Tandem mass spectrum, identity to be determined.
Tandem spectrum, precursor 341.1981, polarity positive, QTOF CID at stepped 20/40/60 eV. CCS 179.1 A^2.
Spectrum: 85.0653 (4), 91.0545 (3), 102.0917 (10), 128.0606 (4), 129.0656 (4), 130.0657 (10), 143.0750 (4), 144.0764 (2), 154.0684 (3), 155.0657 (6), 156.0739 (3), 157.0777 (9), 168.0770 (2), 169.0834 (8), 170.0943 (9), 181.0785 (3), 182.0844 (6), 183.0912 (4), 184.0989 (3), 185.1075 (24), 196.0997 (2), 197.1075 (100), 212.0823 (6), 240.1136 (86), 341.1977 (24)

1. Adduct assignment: [M+H]+
2. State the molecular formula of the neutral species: C19H24N4O2
3. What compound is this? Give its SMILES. O=C(NCc1ccc(-n2ccc(C3CC3)n2)cc1)NC1CCCOC1
